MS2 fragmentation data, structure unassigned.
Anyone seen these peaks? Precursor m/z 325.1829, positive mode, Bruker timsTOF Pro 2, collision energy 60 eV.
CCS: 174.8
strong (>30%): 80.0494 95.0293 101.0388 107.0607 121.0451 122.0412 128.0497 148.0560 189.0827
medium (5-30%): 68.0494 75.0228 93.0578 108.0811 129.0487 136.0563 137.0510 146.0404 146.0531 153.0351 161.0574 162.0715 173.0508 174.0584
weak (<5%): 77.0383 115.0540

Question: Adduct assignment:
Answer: [M+H]+
Question: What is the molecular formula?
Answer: C19H21FN4
Question: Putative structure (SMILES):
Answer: CCC(NCc1cn(-c2cccc(F)c2)nc1C)c1ccncc1
